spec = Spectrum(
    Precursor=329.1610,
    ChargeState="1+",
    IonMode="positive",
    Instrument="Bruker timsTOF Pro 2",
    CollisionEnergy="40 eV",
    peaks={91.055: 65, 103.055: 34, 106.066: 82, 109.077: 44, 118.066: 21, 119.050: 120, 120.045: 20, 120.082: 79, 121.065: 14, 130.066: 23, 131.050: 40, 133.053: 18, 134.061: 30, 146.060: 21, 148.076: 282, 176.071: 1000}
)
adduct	[M+H]+
formula	C17H20N4O3
smiles	Cc1cc(C)n(CC(=O)NC(C)c2ccc3c(c2)NC(=O)CO3)n1
